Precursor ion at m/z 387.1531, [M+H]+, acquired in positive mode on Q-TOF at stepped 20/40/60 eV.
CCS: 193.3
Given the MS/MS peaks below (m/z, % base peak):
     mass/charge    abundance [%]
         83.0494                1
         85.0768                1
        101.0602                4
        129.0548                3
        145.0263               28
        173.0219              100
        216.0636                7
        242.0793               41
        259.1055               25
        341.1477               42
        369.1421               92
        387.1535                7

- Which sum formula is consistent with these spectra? C18H21F3N2O4
- Which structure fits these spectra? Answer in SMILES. CC(CC(=O)O)CC(=O)N1CCN(C(=O)c2ccc(C(F)(F)F)cc2)CC1
